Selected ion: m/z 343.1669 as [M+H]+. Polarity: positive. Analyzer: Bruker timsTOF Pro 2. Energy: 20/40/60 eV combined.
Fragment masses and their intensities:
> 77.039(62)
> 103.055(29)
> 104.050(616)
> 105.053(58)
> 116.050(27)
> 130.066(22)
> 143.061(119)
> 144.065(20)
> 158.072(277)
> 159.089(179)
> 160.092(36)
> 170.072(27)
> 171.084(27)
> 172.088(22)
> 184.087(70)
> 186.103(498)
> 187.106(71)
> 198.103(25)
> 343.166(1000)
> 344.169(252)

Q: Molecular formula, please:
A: C20H18N6
Q: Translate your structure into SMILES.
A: c1nc(N2CCn3c(nnc3-c3ccccc3)C2)c2cc(C)ccc2n1
